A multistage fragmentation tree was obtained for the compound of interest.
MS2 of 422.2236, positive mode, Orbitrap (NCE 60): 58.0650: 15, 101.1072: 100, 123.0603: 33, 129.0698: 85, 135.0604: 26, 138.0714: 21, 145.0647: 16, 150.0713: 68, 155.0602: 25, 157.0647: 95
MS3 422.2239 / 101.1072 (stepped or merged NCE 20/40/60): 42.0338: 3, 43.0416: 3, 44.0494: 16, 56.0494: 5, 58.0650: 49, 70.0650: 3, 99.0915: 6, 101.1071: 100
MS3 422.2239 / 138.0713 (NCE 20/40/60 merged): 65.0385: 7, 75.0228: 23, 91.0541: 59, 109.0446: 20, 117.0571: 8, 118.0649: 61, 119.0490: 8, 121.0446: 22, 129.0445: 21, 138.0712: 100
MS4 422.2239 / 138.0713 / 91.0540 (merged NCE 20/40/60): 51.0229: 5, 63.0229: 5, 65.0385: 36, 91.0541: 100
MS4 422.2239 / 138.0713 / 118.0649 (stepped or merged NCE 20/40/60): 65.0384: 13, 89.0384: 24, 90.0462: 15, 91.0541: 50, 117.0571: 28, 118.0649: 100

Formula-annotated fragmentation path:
C25H29FN3O2+, minus C20H16FNO2 gives C5H13N2+
C25H29FN3O2+, minus C17H20N2O2 gives C8H9FN+, minus CH2FN gives C7H7+
C25H29FN3O2+, minus C17H20N2O2 gives C8H9FN+, minus FH gives C8H8N+
Adduct: [M+H]+
Formula: C25H28FN3O2
Smiles: CN1CCN(C(CNC(=O)COc2ccc3ccccc3c2)c2ccc(F)cc2)CC1
